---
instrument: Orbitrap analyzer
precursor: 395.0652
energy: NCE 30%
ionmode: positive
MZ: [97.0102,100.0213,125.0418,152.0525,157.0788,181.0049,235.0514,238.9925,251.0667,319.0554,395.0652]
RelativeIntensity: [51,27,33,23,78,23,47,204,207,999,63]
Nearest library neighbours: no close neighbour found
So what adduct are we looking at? [M+H]+
Candidate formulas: C18H19ClN2O2S2 (+0.7 ppm), C10H13Cl2FN10O2 (-1.2 ppm), C10H17F2N2O10P (-2.4 ppm), C15H12ClFN6O4 (-3.4 ppm), C11H22Cl2FN4O2PS (+4.3 ppm); 112 CHNOPSFCl formulas within 5 ppm
Give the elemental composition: C18H19ClN2O2S2
What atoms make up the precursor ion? C18H20ClN2O2S2+
Functional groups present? phenol; benzene ring; thiophene; aryl chloride
Resolved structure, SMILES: CC1(C)CC2(CC(c3cccs3)c3cc(Cl)c(O)cc3O2)NC(=S)N1
